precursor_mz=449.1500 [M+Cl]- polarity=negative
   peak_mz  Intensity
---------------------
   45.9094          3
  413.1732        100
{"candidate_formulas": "C23H22N6O2 (+0.4 ppm), C15H23F5N6O2 (+0.8 ppm), C20H31FN2O2S2 (-1.2 ppm), C14H31ClN6O4S (-2.4 ppm), C13H28F5N4O3P (-3.2 ppm); 62 CHNOPSFCl formulas within 5 ppm", "formula": "C23H22N6O2", "fragments": "413.1732 C23H21N6O2-", "smiles": "O=C(Cc1c[nH]c2ccccc12)N1CCN(C(=O)c2cc(-c3ccncc3)n[nH]2)CC1", "name": "2-(1H-INDOL-3-YL)-1-{4-[5-(PYRIDIN-4-YL)-1H-PYRAZOLE-3-CARBONYL]PIPERAZIN-1-YL}ETHAN-1-ONE", "instrument": "Orbitrap ID-X", "collision_energy": "NCE 15"}
